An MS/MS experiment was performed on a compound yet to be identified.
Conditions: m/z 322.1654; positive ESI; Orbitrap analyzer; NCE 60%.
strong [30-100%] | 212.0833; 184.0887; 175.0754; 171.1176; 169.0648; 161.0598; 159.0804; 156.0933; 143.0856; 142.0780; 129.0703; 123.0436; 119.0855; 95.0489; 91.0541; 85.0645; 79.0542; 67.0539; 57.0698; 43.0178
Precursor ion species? [M+NH4]+
Neutral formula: C17H20O5
Predicted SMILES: CC(=O)OC1c2c(C)coc2C(=O)C23OC2CCC(C)C13C
